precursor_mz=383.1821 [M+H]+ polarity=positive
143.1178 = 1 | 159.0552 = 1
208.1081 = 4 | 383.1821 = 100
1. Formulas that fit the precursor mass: C19H22N6O3 (-1.3 ppm), C18H26N2O7 (+2.2 ppm), C21H31ClO2S (+3.9 ppm); 46 CHNOPSFCl formulas within 5 ppm
2. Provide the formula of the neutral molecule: C19H22N6O3
3. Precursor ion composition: C19H23N6O3+
4. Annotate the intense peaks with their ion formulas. 208.1081 C10H14N3O2+
5. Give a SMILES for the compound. Cn1c(N2CCC(NC(=O)Cn3cnc4ccccc43)C2)cc(=O)n(C)c1=O
6. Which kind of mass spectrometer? Orbitrap ID-X
7. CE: 20% (normalized)
